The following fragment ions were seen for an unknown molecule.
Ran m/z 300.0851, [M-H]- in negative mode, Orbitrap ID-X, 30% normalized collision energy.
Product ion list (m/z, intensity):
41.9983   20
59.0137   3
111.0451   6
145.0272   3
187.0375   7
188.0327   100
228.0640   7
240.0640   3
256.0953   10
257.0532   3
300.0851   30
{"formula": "C14H14F3NO3", "smiles": "O=C(O)CC1(NC(=O)c2cccc(C(F)(F)F)c2)CCC1"}
